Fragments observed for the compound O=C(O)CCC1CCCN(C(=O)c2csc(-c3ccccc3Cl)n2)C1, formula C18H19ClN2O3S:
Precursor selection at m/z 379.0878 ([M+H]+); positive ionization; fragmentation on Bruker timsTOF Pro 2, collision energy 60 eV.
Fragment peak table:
faint, 0-5%: [84.974,158.007 [C9H4NS+],239.989]
moderate, 5-30%: [159.014 [C9H5NS+],162.011,166.972]
intense, 30-100%: [150.011,193.983 [C9H5ClNS+],221.979 [C10H5ClNOS+]]
Collision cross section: 185.8
